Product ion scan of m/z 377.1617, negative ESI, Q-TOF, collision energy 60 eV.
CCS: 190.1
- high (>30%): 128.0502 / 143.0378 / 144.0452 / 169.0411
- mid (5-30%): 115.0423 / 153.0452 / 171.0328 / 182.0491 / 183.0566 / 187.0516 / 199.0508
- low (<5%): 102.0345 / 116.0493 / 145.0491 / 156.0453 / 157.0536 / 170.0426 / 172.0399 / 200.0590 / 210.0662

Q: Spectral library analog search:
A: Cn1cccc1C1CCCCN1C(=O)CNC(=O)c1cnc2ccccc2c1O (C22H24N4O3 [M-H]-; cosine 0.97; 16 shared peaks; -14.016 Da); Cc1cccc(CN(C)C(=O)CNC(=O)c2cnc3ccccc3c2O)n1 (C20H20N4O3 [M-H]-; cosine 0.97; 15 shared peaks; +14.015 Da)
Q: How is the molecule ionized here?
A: [M-H]-
Q: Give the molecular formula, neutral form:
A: C21H22N4O3
Q: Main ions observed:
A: 169.0411 C10H5N2O-; 144.0452 C9H6NO-; 128.0502 C9H6N-
Q: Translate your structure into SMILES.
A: Cn1cccc1C1CCCN1C(=O)CNC(=O)c1cnc2ccccc2c1O
